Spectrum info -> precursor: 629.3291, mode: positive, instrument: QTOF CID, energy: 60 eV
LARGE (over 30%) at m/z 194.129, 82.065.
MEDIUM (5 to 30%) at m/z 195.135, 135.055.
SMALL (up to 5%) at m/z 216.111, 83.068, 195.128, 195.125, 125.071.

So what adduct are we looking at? [2M+Na]+
Neutral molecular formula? C15H21N5O2
Calculated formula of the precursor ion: C30H42N10NaO4+
What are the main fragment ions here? 194.129 C10H16N3O+, 135.055 C7H7N2O+, 82.065 C5H8N+
Enter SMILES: C1CCC(c2noc(C3CC3)n2)N1Cc1nnc(C(C)C)o1
